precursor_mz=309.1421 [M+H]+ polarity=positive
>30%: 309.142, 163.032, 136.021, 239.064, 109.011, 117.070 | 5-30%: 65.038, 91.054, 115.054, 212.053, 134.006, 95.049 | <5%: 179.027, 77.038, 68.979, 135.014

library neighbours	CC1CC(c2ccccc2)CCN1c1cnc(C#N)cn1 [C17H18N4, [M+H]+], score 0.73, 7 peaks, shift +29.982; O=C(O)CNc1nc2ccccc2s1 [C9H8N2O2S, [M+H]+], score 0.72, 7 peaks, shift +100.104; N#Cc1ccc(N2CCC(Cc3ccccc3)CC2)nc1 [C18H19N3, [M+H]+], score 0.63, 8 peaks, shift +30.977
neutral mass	308.1347
candidate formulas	C19H20N2S (+0.3 ppm), C15H23ClF2O2 (-2.1 ppm), C17H22FO2P (+2.2 ppm), C16H21FN2OS (-3.4 ppm), C10H20F4N2O4 (-3.6 ppm); 16 CHNOPSFCl formulas within 5 ppm
formula	C19H20N2S
groups	aniline nitrogen; thioether; benzene ring
smiles	CC(C)C1CN2C(=NC1c1ccccc1)Sc1ccccc12
instrument	Orbitrap ID-X, MSn scans merged into one pseudo-MS2
collision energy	NCE 20/40/45/60 merged
